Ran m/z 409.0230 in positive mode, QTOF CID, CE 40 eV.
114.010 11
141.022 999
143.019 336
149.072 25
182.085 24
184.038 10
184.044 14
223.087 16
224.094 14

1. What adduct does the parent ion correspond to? [M+H]+
2. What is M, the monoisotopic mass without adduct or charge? 408.0158
3. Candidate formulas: C21H4F4N2O3 (-0.2 ppm), C15H12ClF3N2O4S (-0.3 ppm), C16H16ClF2O4PS (-1.5 ppm), C9H19Cl2N6O2PS2 (+7.8 ppm); 287 CHNOPSFCl formulas within 10 ppm
4. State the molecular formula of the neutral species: C15H12ClF3N2O4S
5. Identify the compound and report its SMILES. CC(=O)Nc1ccc(NS(=O)(=O)c2cccc(OC(F)(F)F)c2)cc1Cl
